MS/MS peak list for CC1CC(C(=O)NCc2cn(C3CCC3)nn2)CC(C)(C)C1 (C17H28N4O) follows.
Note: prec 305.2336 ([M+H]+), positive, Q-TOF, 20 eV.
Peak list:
305.2343 100 C17H29N4O+
277.2285 2
153.1145 77 C7H13N4+
136.0878 7 C7H10N3+
125.1332 11 C9H17+
108.0816 21 C7H10N+
Collision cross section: 185.4
